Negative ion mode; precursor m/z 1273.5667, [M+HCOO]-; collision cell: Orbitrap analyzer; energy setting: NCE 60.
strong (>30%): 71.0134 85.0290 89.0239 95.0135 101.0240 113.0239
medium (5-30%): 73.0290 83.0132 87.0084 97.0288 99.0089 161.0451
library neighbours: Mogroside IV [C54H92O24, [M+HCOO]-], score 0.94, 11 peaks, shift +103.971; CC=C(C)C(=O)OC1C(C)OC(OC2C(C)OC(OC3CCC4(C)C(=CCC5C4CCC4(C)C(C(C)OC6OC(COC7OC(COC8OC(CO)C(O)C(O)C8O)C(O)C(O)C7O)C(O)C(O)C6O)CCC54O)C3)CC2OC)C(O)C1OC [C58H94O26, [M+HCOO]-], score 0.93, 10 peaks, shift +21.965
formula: C56H92O29
class: Steroids and steroid derivatives / Steroidal glycosides
np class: Terpenoids / Steroids
smiles: CC1CCC2(OC1)OC1C(O)C3C4CCC5CC(OC6OC(CO)C(OC7OC(CO)C(O)C(OC8OCC(O)C(O)C8O)C7OC7OC(CO)C(O)C(OC8OC(CO)C(O)C(O)C8O)C7O)C(O)C6O)C(O)CC5(C)C4CCC3(C)C1C2C
name: Digitonin
